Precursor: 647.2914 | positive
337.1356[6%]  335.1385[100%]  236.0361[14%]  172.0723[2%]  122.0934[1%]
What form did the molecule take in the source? [2M+Na]+. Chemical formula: C15H24N2O3S. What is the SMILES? COc1ccccc1CCNS(=O)(=O)N1CCCCC1C. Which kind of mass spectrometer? Bruker timsTOF Pro 2. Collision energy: 60 eV. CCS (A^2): 241.3.
